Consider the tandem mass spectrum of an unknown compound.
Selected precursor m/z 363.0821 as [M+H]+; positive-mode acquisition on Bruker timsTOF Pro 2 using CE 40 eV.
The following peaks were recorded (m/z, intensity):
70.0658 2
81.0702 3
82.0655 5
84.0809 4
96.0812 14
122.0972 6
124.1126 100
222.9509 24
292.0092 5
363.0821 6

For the [M+H]+ case the neutral comes to 363.0821 - 1.0073 = 362.0748 Da.
Elemental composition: C16H19BrN4O, +1.7 ppm, RDBE 9.
Key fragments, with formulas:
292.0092 C12H11BrN3O+, loss of C4H9N
222.9509 C8H4BrN2O+, loss of C8H16N2
124.1126 C8H14N+, loss of C8H6BrN3O
122.0972 C8H12N+, loss of C8H8BrN3O
96.0812 C6H10N+, loss of C10H10BrN3O
Here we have 5-bromo-N-(1-cyclopropylpiperidin-4-yl)-1H-indazole-3-carboxamide, C16H19BrN4O, whose SMILES is O=C(NC1CCN(C2CC2)CC1)c1n[nH]c2ccc(Br)cc12.
